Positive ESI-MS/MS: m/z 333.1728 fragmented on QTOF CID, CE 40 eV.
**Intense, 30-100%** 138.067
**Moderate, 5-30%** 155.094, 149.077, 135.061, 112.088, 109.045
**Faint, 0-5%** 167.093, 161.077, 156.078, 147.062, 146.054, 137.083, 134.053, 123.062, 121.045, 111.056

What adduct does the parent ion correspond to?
[M+H]+
Monoisotopic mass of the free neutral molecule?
332.1649
Possible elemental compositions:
C10H21FN10S (0.0 ppm), C17H21FN4O2 (+2.0 ppm), C11H26ClFN4O4 (+8.6 ppm), C15H29N2O2PS (-9.7 ppm); 40 CHNOPSFCl formulas within 10 ppm
Provide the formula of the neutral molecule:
C17H21FN4O2
Proposed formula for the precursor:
C17H22FN4O2+
Any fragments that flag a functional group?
109.045 = fluorobenzyl
Structure, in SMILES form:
Cc1nn(C)c(N)c1C(=O)NC1(c2cccc(F)c2)CCOCC1
